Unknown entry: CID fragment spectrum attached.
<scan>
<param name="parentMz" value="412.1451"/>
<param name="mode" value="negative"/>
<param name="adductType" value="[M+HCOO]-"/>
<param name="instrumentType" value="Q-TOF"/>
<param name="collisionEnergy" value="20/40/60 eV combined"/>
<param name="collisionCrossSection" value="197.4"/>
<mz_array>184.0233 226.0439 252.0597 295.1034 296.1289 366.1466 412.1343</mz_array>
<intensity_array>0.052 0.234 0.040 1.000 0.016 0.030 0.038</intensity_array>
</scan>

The [M+HCOO]- assignment implies a neutral mass of 412.1451 - 44.9982 = 367.1469 Da.
Taking C19H21N5OS from the 75 candidates at 10 ppm (+0.6 ppm error, RDBE 12).
Fragment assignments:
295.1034 C16H15N4S-, loss of C4H7NO3
252.0597 C14H10N3S-, loss of C6H12N2O3
226.0439 C12H8N3S-, loss of C8H14N2O3
Here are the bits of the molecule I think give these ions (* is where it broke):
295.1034 *N1CCN(c2ncnc3sc(-c4ccccc4)cc23)CC1
226.0439 *N(*)c1ncnc2sc(-c3ccccc3)cc12
Confirmed: CCNC(=O)N1CCN(c2ncnc3sc(-c4ccccc4)cc23)CC1 (C19H21N5OS).
